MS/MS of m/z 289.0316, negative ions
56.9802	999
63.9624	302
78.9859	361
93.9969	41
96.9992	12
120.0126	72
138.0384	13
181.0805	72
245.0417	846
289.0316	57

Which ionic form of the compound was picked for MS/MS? [M-H]-. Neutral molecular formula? C10H14N2O4S2. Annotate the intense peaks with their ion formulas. 245.0417 C9H13N2O2S2-; 78.9859 CH3O2S-; 63.9624 O2S-. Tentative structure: CS(=O)(=O)N1CCC(c2ncc(C(=O)O)s2)CC1. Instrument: Orbitrap ID-X, MSn scans merged into one pseudo-MS2. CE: NCE 15/20/40/60 merged.
